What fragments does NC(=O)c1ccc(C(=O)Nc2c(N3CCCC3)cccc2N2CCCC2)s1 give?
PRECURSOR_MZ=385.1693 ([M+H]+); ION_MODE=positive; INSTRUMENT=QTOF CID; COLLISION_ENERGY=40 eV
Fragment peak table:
385.170 = 18 | 367.159 = 99 | 365.144 = 59 | 325.113 = 39 | 297.091 = 17 | 231.173 = 57 | 230.166 = 100 | 228.150 = 18 | 226.135 = 34 | 213.139 = 20 | 199.111 = 56 | 188.119 = 53 | 171.088 = 17 | 161.108 = 15 | 159.092 = 15 | 153.996 = 51
CCS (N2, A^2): 193.0
